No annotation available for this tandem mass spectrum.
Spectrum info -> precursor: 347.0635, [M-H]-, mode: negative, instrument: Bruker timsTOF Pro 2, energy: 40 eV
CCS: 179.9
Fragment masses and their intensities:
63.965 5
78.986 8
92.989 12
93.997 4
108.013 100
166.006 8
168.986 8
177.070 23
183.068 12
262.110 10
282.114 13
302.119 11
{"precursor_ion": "C14H17ClFN2O3S-", "formula": "C14H18ClFN2O3S", "rdbe": "6", "groups": "amide, sulfonamide, benzene ring, pyrrolidine, aryl fluoride, aryl chloride", "smiles": "O=C(Cc1c(F)cccc1Cl)N1CCCC1CS(=O)(=O)NC"}
